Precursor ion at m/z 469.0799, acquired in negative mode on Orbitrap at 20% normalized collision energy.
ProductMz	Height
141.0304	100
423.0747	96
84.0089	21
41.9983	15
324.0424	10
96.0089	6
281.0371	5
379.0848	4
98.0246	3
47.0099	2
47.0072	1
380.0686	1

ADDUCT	[M+HCOO]-
FORMULA	C18H15F3N4O3S
PRECURSOR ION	C19H16F3N4O5S-
FRAGMENTS	423.0747 C18H14F3N4O3S-, 324.0424 C14H9F3N3OS-, 96.0089 C4H2NO2-, 84.0089 C3H2NO2-, 41.9983 CNO-
NEUTRAL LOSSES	CH2O2 (formic acid from the adduct) to 423.0747
DIAGNOSTIC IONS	41.9983 = cyanate
SMILES	Cc1nn(-c2cccc(C(F)(F)F)c2)c2sc(C(=O)NCC3CNC(=O)O3)cc12
